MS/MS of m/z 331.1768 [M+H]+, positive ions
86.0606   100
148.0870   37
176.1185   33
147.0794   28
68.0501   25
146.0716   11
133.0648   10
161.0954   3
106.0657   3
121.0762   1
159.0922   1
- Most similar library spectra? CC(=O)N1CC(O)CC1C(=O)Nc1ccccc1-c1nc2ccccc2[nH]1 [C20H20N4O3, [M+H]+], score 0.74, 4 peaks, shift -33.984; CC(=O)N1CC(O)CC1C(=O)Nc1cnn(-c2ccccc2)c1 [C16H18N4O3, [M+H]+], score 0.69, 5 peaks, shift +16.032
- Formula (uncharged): C17H22N4O3
- Best-matching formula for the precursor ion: C17H23N4O3+
- Annotate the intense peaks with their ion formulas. 176.1185 C10H14N3+, 148.0870 C8H10N3+, 86.0606 C4H8NO+
- Substructures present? amide; alcohol; benzene ring; pyrrolidine; imidazole
- Best-matching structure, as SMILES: CCn1c(NC(=O)C2CC(O)CN2C(C)=O)nc2cc(C)ccc21
- Instrument: Bruker timsTOF Pro 2
- Collision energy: 60 eV
- CCS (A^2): 178.3
